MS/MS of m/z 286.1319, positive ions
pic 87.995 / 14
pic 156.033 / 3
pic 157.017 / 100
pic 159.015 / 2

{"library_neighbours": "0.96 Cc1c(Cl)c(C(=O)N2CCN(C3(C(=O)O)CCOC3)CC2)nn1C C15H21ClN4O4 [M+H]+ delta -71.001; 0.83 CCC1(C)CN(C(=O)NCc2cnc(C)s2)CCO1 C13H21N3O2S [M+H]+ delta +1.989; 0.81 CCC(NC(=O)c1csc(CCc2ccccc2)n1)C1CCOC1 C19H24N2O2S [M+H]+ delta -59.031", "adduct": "[M+H]+", "neutral_mass": "285.1244", "formula": "C13H20ClN3O2", "groups": "amide, morpholine, pyrazole, aryl chloride", "smiles": "Cc1c(Cl)c(C(=O)N2CC(C)OCC2(C)C)nn1C", "name": "4-(4-chloro-1,5-dimethyl-1H-pyrazole-3-carbonyl)-2,5,5-trimethylmorpholine", "instrument": "Bruker timsTOF Pro 2", "collision_energy": "60 eV", "ccs": "162.4"}
